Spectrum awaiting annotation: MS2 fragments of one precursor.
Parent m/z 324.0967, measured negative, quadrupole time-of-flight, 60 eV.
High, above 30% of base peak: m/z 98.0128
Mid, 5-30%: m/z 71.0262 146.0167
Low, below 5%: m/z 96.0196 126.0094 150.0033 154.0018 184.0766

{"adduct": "[M-H]-", "formula": "C15H14F3N3O2", "smiles": "c1cccc2c1C(C(=O)NCc1nc(C(F)(F)F)no1)CCC2"}
